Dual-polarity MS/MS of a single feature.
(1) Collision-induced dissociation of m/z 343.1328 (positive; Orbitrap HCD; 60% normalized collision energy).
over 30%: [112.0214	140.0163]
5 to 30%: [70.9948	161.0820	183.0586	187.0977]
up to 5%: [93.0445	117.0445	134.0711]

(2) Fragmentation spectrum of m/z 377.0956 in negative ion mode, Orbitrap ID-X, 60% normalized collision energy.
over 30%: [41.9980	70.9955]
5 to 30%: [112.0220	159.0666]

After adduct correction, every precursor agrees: 342.1255 from 343.1328 as [M+H]+, 342.1262 from 377.0956 as [M+Cl]-.
FORMULA	C16H18N6OS
FRAGMENTS	from the [M+H]+ precursor, 187.0977 C10H11N4+; 183.0586 C8H11N2OS+; 161.0820 C8H9N4+; 140.0163 C6H6NOS+; 112.0214 C5H6NS+
SMILES	Cc1nc(C)c(C(=O)NCCNc2cc(-n3cccc3)ncn2)s1
